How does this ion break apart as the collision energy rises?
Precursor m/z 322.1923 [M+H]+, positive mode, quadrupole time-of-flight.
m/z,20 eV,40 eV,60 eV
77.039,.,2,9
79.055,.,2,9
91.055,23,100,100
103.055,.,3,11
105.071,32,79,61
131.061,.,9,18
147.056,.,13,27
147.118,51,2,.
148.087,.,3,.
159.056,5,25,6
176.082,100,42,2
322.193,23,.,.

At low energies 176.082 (C9H10N3O+) dominates the spectrum; 91.055 (C7H7+) does so at high energies.
- Chemical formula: C20H23N3O
- Proposed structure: CC(C)(C)C(NCc1cc(=O)n2ccccc2n1)c1ccccc1
